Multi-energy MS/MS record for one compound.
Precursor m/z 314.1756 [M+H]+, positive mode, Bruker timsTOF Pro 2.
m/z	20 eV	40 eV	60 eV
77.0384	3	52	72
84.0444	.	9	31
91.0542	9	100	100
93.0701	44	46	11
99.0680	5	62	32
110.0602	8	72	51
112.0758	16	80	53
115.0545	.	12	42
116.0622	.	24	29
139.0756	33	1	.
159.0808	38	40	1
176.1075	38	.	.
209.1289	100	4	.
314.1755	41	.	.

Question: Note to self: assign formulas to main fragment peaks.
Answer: 176.1075 C11H14NO+, 159.0808 C11H11O+, 139.0756 C8H11O2+, 116.0622 C9H8+, 115.0545 C9H7+, 112.0758 C6H10NO+, 110.0602 C6H8NO+, 99.0680 C5H9NO+
Question: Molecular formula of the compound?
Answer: C19H23NO3
Question: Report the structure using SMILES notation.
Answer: C#CCOc1ccc(CCNC(=O)C2CC23CCOCC3)cc1
Question: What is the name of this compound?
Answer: N-{2-[4-(prop-2-yn-1-yloxy)phenyl]ethyl}-6-oxaspiro[2.5]octane-1-carboxamide
